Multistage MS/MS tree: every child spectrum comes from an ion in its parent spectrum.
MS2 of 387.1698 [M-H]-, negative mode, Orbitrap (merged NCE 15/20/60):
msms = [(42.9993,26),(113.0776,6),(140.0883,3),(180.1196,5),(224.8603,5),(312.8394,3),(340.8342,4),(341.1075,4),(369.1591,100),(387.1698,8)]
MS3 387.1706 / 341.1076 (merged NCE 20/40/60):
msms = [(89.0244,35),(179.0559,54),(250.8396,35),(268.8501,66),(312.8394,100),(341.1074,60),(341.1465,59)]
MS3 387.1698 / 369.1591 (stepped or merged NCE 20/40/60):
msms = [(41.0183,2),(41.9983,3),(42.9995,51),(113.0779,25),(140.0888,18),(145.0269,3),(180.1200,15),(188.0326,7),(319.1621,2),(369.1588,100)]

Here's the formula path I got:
C17H23BF3N2O4-, minus C2H8N gives C15H15BF3NO4-
C17H23BF3N2O4-, minus H2O gives C17H21BF3N2O3-
Neutral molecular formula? C17H24BF3N2O4
Structure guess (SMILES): CC(C)CC(NC(=O)C(C)(C)NC(=O)c1ccccc1C(F)(F)F)B(O)O
